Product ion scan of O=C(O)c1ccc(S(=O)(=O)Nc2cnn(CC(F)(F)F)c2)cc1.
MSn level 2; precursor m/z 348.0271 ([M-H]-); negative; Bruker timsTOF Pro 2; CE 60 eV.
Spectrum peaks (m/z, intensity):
over 30%: 93.035 [C6H5O-] 121.030 [C7H5O2-] 137.025 139.994 | 5 to 30%: 76.032 77.040 [C6H5-] 102.035 141.002 [C6H5O2S-] 221.027 | up to 5%: 63.964 [O2S-] 153.046
